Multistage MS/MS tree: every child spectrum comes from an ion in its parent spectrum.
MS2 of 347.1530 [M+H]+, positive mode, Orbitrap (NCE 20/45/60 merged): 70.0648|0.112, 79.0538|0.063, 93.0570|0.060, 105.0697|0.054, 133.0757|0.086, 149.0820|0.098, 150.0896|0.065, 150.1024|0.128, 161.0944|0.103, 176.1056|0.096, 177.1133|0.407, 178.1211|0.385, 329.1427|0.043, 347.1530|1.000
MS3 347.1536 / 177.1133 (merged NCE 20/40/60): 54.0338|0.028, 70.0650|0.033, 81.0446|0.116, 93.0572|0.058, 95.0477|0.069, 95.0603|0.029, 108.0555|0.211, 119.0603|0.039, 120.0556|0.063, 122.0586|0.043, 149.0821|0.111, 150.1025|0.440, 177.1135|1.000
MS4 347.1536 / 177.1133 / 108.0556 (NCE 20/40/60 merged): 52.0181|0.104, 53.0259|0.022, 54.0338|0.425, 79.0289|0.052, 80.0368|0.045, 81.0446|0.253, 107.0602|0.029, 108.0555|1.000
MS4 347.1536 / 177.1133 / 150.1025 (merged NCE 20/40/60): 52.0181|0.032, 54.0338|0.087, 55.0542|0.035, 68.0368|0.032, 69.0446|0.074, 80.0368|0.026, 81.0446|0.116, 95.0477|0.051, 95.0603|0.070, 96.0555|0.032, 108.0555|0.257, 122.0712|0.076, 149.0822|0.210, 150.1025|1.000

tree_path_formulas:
C17H23N4O2S+, minus C8H10O2S gives C9H13N4+, minus C4H7N gives C5H6N3+
C17H23N4O2S+, minus C8H10O2S gives C9H13N4+, minus CHN gives C8H12N3+
So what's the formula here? C17H22N4O2S
SMILES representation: c1(S(=O)(=O)NCc2nccc(N3CCCC3)n2)ccc(CC)cc1
